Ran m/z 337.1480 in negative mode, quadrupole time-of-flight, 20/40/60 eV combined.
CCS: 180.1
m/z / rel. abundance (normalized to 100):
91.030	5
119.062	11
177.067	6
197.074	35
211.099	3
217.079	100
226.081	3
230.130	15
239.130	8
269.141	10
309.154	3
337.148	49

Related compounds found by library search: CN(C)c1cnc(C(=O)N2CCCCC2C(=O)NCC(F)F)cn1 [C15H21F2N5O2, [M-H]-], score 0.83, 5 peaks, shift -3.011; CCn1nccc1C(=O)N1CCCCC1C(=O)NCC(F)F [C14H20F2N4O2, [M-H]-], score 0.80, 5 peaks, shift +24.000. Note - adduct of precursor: [M-H]-. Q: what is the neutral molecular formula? C16H20F2N4O2. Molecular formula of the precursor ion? C16H19F2N4O2-. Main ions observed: 269.141 C15H17N4O-; 239.130 C14H15N4-; 230.130 C13H16N3O-; 217.079 C9H11F2N2O2-; 197.074 C9H10FN2O2-; 177.067 C9H9N2O2-; 119.062 C7H7N2-; 91.030 C5H3N2-. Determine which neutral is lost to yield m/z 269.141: CH2F2O. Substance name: (2S)-1-(2-cyclopropylpyrimidine-4-carbonyl)-N-(2,2-difluoroethyl)piperidine-2-carboxamide. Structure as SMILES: O=C(NCC(F)F)C1CCCCN1C(=O)c1ccnc(C2CC2)n1.
